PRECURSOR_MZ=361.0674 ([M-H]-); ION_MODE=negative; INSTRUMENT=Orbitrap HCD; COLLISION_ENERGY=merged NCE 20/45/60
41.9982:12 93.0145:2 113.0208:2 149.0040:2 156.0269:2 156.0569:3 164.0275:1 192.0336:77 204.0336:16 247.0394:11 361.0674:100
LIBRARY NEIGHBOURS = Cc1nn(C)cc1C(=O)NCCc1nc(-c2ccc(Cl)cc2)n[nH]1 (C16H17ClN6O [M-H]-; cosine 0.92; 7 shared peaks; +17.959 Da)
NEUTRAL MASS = 362.0746
FORMULA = C17H13ClF2N4O
RDBE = 12
SMILES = O=C(NCCc1nc(-c2ccc(Cl)cc2)n[nH]1)c1cc(F)cc(F)c1
